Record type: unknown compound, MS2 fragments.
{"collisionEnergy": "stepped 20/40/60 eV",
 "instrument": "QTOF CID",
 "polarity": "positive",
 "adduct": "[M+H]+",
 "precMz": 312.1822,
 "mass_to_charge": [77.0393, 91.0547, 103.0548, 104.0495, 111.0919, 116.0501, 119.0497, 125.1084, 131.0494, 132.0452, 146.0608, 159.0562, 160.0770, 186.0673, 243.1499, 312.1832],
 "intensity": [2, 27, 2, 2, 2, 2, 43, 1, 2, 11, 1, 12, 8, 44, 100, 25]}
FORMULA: C17H21N5O
SMILES: O=C(c1ccccc1Cn1cncn1)N1CCN(C2CC2)CC1
